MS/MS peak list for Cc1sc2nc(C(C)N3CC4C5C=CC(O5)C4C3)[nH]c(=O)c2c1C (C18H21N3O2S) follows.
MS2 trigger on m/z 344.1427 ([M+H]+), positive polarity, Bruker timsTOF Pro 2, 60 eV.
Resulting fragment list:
92.0500(0.069) (C6H6N+), 93.0574(0.041) (C6H7N+), 96.0812(0.164) (C6H10N+), 99.0266(0.100), 126.0378(0.362), 127.0219(0.047), 138.0374(0.038), 154.0327(0.775), 163.0334(0.087) (C8H7N2S+), 164.0533(0.143), 166.0327(0.050), 181.0434(0.034) (C8H9N2OS+), 189.0487(0.339) (C10H9N2S+), 207.0592(1.000) (C10H11N2OS+)
Ion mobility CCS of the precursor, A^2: 180.3
